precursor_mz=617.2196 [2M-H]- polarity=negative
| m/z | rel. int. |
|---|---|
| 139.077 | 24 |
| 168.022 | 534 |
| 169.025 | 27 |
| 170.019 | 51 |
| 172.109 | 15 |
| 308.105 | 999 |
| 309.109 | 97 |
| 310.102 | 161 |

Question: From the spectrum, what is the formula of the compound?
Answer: C16H20ClNO3
Question: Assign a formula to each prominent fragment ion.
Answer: 308.105 C16H19ClNO3-; 168.022 C8H7ClNO-
Question: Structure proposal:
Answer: C1CCCC(CC(=O)O)(NC(=O)c2ccc(C)cc2Cl)C1
Question: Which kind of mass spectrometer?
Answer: Bruker timsTOF Pro 2
Question: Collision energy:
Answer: 60 eV
Question: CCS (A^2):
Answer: 234.6
